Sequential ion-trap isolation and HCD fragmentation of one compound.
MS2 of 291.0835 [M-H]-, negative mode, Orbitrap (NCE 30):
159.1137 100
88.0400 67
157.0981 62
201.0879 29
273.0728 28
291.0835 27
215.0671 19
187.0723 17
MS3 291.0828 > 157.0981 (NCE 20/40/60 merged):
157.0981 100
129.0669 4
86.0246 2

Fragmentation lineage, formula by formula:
C10H15N2O8- -(C3H2O6)-> C7H13N2O2-
Formula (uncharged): C10H16N2O8. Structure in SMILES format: O=C(O)CN(CCN(CC(=O)O)CC(=O)O)CC(=O)O. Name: EDTA.
